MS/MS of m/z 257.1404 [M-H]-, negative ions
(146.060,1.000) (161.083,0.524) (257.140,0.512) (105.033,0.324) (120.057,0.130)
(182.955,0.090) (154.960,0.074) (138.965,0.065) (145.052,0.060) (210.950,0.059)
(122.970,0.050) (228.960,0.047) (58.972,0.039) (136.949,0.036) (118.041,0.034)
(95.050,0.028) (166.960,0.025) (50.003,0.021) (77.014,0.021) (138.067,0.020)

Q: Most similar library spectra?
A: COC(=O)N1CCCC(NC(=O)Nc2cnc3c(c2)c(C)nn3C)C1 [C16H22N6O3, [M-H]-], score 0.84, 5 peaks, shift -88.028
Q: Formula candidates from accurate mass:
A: C14H18N4O (-1.5 ppm), C13H22O5 (+3.7 ppm), C7H15FN10 (+4.5 ppm); 6 CHNOPSFCl formulas within 5 ppm
Q: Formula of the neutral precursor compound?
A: C14H18N4O
Q: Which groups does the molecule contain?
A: amide, pyridine, pyrazole
Q: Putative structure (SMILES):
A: Cc1nn(C)c2ncc(NC(=O)C3CC3(C)C)cc12
Q: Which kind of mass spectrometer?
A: Orbitrap ID-X, MSn scans merged into one pseudo-MS2
Q: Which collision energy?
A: NCE 20/30/40/45/60 merged
